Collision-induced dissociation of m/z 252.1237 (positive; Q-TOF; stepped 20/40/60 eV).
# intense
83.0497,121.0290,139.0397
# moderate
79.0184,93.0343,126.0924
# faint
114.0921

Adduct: [M+H]+. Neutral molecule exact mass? 251.1158. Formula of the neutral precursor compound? C13H17NO4. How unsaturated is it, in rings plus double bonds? 6. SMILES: Cc1oc(CN(C)C(=O)C2CC2C)cc1C(=O)O.
